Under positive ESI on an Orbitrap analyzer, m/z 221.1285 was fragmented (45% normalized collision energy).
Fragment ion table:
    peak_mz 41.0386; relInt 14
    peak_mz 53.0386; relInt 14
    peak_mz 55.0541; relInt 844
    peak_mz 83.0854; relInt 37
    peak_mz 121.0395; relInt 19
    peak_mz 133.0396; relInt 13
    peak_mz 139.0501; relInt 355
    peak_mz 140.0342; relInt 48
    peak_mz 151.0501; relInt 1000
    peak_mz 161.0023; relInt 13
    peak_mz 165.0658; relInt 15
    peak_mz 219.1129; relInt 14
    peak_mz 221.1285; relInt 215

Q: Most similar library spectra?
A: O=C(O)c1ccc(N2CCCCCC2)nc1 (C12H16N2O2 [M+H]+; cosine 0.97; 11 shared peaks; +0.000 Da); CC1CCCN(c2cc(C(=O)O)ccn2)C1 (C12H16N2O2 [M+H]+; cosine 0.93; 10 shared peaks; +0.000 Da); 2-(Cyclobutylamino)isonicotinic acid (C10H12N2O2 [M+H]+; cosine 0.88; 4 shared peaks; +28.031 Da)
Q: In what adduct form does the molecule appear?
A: [M+H]+
Q: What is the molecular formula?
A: C12H16N2O2
Q: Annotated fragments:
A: 151.0501 C7H7N2O2+, 139.0501 C6H7N2O2+, 83.0854 C6H11+, 55.0541 C4H7+
Q: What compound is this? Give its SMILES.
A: c1cnc(N2CCCCC2C)cc1C(=O)O
